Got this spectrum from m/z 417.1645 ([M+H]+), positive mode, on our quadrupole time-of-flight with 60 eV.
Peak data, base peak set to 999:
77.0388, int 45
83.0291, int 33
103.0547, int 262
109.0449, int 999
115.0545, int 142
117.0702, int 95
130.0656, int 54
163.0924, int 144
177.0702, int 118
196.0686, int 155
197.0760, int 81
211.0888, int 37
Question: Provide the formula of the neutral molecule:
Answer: C22H25FN2O3S
Question: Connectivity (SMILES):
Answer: CNS(=O)(=O)c1cccc2c1CCN(C(=O)C1(c3ccccc3F)CCCC1)C2
Question: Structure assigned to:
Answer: 2-[1-(2-fluorophenyl)cyclopentanecarbonyl]-N-methyl-1,2,3,4-tetrahydroisoquinoline-5-sulfonamide
